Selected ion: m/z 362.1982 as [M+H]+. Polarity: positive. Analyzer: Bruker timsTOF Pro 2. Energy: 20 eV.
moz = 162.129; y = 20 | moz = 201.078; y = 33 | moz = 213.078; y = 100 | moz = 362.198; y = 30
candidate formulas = C18H24FN5O2 (-1.3 ppm), C21H23N5O (+1.8 ppm), C16H29FN3O3P (-5.9 ppm); 42 CHNOPSFCl formulas within 10 ppm
formula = C21H23N5O
fragments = 213.078 C11H9N4O+; 201.078 C10H9N4O+; 162.129 C11H16N+
smiles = CCC(C)c1ccccc1NCc1nnc2n(C)c(=O)c3ccccc3n12
name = 1-({[2-(butan-2-yl)phenyl]amino}methyl)-4-methyl-4H,5H-[1,2,4]triazolo[4,3-a]quinazolin-5-one
